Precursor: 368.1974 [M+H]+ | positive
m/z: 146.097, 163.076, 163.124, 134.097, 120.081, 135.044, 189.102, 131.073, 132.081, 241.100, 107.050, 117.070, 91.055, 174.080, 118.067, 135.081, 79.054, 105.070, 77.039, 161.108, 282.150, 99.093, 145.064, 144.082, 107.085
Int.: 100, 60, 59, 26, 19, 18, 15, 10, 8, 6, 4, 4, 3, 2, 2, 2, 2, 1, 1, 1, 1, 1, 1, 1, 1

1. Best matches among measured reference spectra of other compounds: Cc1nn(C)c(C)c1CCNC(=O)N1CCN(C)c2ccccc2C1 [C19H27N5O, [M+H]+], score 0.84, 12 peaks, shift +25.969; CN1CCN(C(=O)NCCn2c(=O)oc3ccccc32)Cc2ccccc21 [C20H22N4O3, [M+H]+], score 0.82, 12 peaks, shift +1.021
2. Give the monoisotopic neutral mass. 367.1896
3. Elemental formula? C21H25N3O3
4. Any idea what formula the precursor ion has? C21H26N3O3+
5. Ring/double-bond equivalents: 11
6. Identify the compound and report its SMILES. C1COc2cccc(CNC(=O)N3CCN(C)c4ccccc4C3)c2OC1
7. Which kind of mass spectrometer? Bruker timsTOF Pro 2
8. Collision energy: 40 eV
9. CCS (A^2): 181.5
